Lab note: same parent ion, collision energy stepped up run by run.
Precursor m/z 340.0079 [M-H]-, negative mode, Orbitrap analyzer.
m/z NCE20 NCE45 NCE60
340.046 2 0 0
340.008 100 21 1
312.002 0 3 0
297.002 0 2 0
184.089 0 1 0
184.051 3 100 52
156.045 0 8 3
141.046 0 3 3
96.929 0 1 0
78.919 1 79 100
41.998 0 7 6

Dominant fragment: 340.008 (C16H11BrN3O-) at low energy, 78.919 (Br-) at high energy.
- Which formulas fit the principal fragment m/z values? 184.051 C10H6N3O-, 78.919 Br-
- Assigned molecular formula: C16H12BrN3O
- Output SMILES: O=C(Nc1ccc(-c2ccn[nH]2)cc1)c1ccc(Br)cc1
